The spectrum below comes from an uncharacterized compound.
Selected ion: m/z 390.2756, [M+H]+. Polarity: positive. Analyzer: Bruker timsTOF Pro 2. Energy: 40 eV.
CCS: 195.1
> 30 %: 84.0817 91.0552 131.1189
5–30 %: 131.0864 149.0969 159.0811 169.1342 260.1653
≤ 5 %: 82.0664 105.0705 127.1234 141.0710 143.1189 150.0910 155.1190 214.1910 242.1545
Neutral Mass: 389.2678
Precursor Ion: C22H36N3O3+
Fragments: 260.1653 C16H22NO2+; 169.1342 C9H17N2O+; 159.0811 C11H11O+; 149.0969 C10H13O+; 131.1189 C6H15N2O+; 131.0864 C10H11+; 91.0552 C7H7+; 84.0817 C5H10N+
Diagnostic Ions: 91.0552 = benzyl/tropylium; 84.0817 = tetrahydropyridinium (piperidine type)
Formula: C22H35N3O3
Rdbe: 7
Groups: amide, alcohol, tertiary amine, benzene ring, piperidine
Smiles: CC(C)NC(=O)CN(C)C1CCN(C(=O)C(C)(O)CCc2ccccc2)CC1
